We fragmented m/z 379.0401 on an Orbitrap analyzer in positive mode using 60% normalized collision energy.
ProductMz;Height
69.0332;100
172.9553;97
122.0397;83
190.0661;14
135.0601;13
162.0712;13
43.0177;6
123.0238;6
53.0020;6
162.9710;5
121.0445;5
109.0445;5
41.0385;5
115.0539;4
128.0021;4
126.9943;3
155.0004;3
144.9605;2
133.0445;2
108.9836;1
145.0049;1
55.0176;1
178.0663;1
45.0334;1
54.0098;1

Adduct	[M+H]+
Neutral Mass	378.0338
Formula	C18H13Cl2FN2O2
Rdbe	12
Smiles	O=C(NCCc1coc(-c2ccc(F)cc2)n1)c1cccc(Cl)c1Cl
Name	2,3-dichloro-N-{2-[2-(4-fluorophenyl)-1,3-oxazol-4-yl]ethyl}benzamide
